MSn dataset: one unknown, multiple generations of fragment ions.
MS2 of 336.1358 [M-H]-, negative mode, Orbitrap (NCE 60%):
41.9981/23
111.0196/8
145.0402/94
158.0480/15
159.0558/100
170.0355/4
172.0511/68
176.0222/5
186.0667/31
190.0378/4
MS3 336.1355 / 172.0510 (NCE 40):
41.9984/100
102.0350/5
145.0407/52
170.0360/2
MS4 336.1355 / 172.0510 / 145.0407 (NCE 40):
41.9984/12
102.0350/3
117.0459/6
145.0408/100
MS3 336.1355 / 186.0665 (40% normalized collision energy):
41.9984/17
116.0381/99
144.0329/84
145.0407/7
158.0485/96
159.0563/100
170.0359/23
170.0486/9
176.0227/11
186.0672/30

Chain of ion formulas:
C19H18N3O3-, minus C10H12O2 gives C9H6N3O-, minus CHN gives C8H5N2O-
C19H18N3O3-, minus C9H10O2 gives C10H8N3O-
{"formula": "C19H19N3O3", "smiles": "n1c(CN(C)C(=O)c2cccc(COC)c2)[nH]c2ccccc2c1=O"}
